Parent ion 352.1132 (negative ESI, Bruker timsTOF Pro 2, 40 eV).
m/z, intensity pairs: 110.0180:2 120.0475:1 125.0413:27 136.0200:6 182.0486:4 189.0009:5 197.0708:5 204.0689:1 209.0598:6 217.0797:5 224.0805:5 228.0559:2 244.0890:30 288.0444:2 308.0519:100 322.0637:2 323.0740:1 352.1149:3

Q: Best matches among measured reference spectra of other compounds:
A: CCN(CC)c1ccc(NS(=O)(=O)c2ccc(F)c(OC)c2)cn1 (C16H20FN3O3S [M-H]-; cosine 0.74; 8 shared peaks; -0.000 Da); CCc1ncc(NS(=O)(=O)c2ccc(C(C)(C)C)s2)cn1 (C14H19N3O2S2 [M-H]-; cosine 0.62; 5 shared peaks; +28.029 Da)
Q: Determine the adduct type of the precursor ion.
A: [M-H]-
Q: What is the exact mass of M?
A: 353.1209
Q: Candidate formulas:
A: C16H20FN3O3S (-1.3 ppm), C8H19ClF3N7O3 (+4.2 ppm), C15H25ClFNO3S (-6.5 ppm); 82 CHNOPSFCl formulas within 10 ppm
Q: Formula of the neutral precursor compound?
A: C16H20FN3O3S
Q: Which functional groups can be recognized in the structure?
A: methoxy, sulfonamide, benzene ring, pyridine, aryl fluoride
Q: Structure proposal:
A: CCN(CC)c1ccc(NS(=O)(=O)c2ccc(OC)cc2F)cn1
